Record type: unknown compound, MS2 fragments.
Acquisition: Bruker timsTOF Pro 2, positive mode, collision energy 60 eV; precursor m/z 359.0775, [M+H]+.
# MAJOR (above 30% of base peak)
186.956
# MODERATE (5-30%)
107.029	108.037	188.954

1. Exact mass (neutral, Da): 358.0692
2. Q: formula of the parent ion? C15H21BrFN2O2+
3. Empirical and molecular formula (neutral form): C15H20BrFN2O2
4. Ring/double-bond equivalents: 6
5. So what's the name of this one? 1-[(2-bromo-6-fluorophenyl)methyl]-2-(methoxymethyl)-N-methylpyrrolidine-2-carboxamide
6. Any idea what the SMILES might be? CNC(=O)C1(COC)CCCN1Cc1c(F)cccc1Br
